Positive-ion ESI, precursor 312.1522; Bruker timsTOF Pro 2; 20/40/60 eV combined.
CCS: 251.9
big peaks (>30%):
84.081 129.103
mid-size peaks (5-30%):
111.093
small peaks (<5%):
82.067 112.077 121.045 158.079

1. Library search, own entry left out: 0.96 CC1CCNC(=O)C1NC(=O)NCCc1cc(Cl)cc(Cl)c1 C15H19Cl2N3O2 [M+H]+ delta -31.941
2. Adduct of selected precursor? [M+H]+
3. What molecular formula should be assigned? C15H19F2N3O2
4. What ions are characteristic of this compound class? 84.081 = tetrahydropyridinium (piperidine type)
5. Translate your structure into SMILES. C1(NC(=O)NCCc2cc(F)ccc2F)C(=O)NCCC1C
